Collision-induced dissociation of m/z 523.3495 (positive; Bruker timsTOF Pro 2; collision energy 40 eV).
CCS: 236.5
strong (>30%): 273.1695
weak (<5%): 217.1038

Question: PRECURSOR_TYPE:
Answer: [2M+Na]+
Question: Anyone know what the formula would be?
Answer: C13H22N4O
Question: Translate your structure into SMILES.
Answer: Cc1cc(C(=O)N2CCC(N)C2)nn1C(C)(C)C
